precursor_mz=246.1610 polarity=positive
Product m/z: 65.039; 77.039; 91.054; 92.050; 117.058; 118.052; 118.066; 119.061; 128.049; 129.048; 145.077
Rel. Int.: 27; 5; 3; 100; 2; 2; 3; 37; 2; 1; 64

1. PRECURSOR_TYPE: [M+H]+
2. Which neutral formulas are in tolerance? C11H20FN3O2 (-0.9 ppm), C14H19N3O (+3.7 ppm), C13H24ClNO (-3.7 ppm); 5 CHNOPSFCl formulas within 10 ppm
3. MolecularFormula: C14H19N3O
4. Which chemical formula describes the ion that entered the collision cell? C14H20N3O+
5. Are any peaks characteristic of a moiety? 77.039 = phenyl
6. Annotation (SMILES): C(=O)(CCCC)NC(C)c1nc2ccccc2[nH]1
7. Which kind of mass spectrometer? Bruker timsTOF Pro 2
8. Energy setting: 60 eV
9. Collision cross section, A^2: 161.3
